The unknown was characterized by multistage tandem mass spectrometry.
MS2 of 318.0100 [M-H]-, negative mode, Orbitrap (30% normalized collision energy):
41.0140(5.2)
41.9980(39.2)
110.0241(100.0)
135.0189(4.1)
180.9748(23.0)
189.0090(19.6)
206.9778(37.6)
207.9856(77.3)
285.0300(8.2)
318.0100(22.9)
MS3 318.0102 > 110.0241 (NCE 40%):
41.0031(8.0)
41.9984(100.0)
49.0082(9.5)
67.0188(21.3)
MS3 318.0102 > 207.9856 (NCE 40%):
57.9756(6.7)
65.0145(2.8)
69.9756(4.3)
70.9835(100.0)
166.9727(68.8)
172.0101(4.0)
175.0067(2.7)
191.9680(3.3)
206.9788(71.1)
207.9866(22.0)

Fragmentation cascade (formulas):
C14H9ClN3O2S- -(C9H5ClN2S)-> C5H4NO2-
Elemental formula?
C14H10ClN3O2S
Structure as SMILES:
O=C(NNc1nc(-c2ccc(Cl)cc2)cs1)c1ccco1
